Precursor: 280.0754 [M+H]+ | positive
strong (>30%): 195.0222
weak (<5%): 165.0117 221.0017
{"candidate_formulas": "C12H10F5NO (-0.5 ppm), C12H13N3O3S (+1.3 ppm), C8H16ClF2NO5 (-1.4 ppm), C11H15ClFNO4 (+2.7 ppm), C15H9F4N (+3.6 ppm); 21 CHNOPSFCl formulas within 5 ppm", "formula": "C12H13N3O3S", "groups": "urea; benzene ring; thiazole", "smiles": "CC(C)NC(=O)Nc1nc2cc3c(cc2s1)OCO3", "instrument": "Orbitrap ID-X", "collision_energy": "NCE 30"}
